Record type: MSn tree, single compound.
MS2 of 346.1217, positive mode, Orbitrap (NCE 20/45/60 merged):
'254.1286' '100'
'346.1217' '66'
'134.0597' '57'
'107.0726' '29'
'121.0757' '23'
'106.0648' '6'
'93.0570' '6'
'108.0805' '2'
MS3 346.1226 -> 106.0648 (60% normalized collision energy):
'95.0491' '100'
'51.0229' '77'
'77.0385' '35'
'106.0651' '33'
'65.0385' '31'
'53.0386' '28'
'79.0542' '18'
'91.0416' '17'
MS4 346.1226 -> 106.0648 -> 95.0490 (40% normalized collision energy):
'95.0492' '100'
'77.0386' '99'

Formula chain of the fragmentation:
C17H20N3O3S+ -(C10H12N2O3S)-> C7H8N+
Adduct: [M+H]+
Write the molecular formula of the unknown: C17H19N3O3S
Canonical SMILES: Cc1ccc(CC(=O)Nc2cccc(N3CCCS3(=O)=O)c2)cn1
